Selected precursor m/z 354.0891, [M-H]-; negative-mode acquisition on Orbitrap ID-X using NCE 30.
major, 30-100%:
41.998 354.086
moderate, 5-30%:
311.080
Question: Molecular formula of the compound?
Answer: C21H13N3O3
Question: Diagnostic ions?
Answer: 41.998 = cyanate
Question: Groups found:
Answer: lactam; phenol; benzene ring; pyrimidine
Question: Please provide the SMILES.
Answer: O=C1Nc2ccccc2-c2nc3ccccc3c(=O)n2-c2c(O)cccc21
Question: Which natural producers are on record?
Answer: Malbranchea circinata
